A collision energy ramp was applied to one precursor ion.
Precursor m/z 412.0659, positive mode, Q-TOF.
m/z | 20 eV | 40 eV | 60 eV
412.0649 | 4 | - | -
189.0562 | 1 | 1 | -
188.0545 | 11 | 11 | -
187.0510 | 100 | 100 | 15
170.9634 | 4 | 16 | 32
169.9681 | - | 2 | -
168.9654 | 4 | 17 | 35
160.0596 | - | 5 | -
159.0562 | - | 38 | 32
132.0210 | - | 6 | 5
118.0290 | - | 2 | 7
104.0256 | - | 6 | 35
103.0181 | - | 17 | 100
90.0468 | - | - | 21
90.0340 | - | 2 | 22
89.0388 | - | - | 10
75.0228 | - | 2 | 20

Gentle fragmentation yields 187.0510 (C10H7N2O2+) as the main ion, while stronger fragmentation makes 103.0181 (C7H3O+) the main ion.
adduct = [M+H]+
formula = C20H18BrN3O2
smiles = Cc1noc(-c2ccc(C(=O)N(Cc3cccc(Br)c3)C3CC3)cc2)n1
